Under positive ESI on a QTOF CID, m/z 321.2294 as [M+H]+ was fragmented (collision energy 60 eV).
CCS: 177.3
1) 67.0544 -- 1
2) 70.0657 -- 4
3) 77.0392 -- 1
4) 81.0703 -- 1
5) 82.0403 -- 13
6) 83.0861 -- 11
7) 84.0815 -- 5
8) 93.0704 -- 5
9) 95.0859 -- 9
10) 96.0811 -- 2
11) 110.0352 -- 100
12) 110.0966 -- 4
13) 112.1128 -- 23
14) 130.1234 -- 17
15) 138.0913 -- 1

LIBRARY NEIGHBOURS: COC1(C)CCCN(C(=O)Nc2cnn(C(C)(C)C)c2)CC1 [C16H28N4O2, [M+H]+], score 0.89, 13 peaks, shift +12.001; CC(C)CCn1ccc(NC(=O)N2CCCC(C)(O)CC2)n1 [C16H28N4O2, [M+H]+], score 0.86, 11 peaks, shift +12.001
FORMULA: C17H28N4O2
FRAGMENTS: 130.1234 C7H16NO+; 112.1128 C7H14N+; 110.0352 C4H4N3O+; 83.0861 C6H11+; 82.0403 C3H4N3+
SMILES: O=C(Nc1ccn(C2CCCCC2)n1)N1CCCC(CO)CC1
NAME: N-(1-cyclohexyl-1H-pyrazol-3-yl)-4-(hydroxymethyl)azepane-1-carboxamide
